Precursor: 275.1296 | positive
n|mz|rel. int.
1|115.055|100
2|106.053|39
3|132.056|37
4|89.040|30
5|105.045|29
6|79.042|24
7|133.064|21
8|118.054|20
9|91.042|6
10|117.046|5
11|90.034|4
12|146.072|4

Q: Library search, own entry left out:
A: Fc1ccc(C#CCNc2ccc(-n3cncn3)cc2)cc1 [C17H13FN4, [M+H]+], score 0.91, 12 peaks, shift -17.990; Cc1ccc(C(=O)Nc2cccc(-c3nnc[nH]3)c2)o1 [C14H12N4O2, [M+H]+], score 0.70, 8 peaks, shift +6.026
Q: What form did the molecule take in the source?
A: [M+H]+
Q: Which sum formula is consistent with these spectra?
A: C17H14N4
Q: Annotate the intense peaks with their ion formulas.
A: 115.055 C9H7+; 91.042 C6H5N+; 89.040 C7H5+
Q: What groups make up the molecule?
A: aniline nitrogen; benzene ring; alkyne
Q: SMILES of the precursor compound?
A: C(#Cc1ccccc1)CNc1ccc(-n2cncn2)cc1
Q: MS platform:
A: Bruker timsTOF Pro 2
Q: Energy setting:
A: 60 eV
Q: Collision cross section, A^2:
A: 180.7
